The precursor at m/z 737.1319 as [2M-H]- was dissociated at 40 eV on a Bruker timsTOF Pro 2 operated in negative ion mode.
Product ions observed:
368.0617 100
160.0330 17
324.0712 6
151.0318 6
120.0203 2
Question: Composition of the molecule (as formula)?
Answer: C16H14ClF2N3O3
Question: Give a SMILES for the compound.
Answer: O=C(O)C1CN(C(=O)c2cnn(C(F)F)c2)CC1c1ccc(Cl)cc1
